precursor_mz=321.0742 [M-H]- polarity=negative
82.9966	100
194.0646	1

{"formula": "C15H18N2O2S2", "precursor_ion": "C15H17N2O2S2-", "fragments": "82.9966 C4H3S-", "smiles": "CC(C)C(CNC(=O)c1cccs1)NC(=O)c1cccs1", "instrument": "Bruker timsTOF Pro 2", "collision_energy": "40 eV", "ccs": "176.9"}
